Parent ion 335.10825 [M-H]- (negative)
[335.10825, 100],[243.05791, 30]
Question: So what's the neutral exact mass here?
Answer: 336.1157
Question: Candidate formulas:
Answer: C17H16N6S (-0.6 ppm), C16H18ClFN4O (+0.6 ppm), C16H26ClFS2 (+2.0 ppm), C10H19F3N2O7 (+3.2 ppm), C11H18ClF5N4 (+4.5 ppm); 37 CHNOPSFCl formulas within 5 ppm
Question: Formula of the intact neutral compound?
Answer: C17H16N6S
Question: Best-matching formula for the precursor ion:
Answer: C17H15N6S-
Question: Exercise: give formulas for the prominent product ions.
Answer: 243.05791 C11H9N5S-
Question: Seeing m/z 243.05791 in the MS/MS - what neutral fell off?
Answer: C6H6N
Question: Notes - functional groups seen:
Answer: pyridine; thiophene; pyrazole; pyrimidine
Question: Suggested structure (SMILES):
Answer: CCc1nc(Nc2cnn(Cc3ccccn3)c2)c2ccsc2n1
Question: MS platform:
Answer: Orbitrap ID-X
Question: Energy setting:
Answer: NCE 20
